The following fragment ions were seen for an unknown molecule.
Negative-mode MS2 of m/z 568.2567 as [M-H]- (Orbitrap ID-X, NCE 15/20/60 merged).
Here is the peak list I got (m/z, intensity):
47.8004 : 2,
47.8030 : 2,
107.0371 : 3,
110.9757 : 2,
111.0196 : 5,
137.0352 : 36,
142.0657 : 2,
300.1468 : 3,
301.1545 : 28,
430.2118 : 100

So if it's [M-H]-, the molecule itself is 568.2567 + 1.0073 = 569.2640 Da.
Neutral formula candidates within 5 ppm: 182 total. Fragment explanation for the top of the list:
C23H37FN9O5P +0.1 ppm, 98%
C24H37ClFN9O4 -0.2 ppm, 98%
C32H35N5O5 +0.3 ppm, 97%
Fragment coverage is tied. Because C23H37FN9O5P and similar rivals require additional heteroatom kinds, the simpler C32H35N5O5 is chosen (+0.3 ppm; RDBE 18).
Product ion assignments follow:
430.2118 C26H28N3O3-, loss of C6H6N2O2
301.1545 C17H21N2O3-, loss of C15H13N3O2
137.0352 C6H5N2O2-, loss of C26H29N3O3
Rough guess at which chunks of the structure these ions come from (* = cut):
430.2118 *C(=O)NC(Cc1c[nH]c2ccccc12)C(=O)NCC1(c2ccc(OC)cc2)CCCCC1
301.1545 *C(=O)NC(*)C(=O)NCC1(c2ccc(OC)cc2)CCCCC1
137.0352 *Nc1ccc([N+](=O)[O-])cc1
Verdict: ML-18, formula C32H35N5O5, SMILES COc1ccc(C2(CNC(=O)C(Cc3c[nH]c4ccccc34)NC(=O)Nc3ccc([N+](=O)[O-])cc3)CCCCC2)cc1.
